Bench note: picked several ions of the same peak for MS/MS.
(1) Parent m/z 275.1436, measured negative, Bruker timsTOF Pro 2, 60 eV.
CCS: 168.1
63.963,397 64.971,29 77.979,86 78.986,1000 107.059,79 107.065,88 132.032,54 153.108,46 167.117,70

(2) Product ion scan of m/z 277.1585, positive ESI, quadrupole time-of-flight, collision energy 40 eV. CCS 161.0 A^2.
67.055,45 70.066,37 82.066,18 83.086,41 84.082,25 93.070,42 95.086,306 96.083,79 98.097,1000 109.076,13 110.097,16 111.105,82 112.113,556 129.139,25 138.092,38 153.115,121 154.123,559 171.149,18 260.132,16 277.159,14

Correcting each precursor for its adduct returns 276.1509 from 275.1436 as [M-H]-; 276.1512 from 277.1585 as [M+H]+.
FORMULA	C12H24N2O3S
FRAGMENTS	from the [M-H]- precursor, 167.117 C9H15N2O-, 78.986 CH3O2S-, 77.979 CH2O2S-, 63.963 O2S-
SMILES	CC1CCCNC1CNC(=O)CS(=O)(=O)C(C)C
NAME	N-[(3-methylpiperidin-2-yl)methyl]-2-(propane-2-sulfonyl)acetamide
